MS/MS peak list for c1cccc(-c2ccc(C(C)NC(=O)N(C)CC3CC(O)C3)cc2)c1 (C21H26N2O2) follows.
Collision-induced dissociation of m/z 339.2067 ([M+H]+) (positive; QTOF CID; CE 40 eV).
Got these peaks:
98.0971: 8
116.1076: 6
153.0704: 4
165.0706: 20
166.0783: 41
179.0864: 18
181.1016: 100
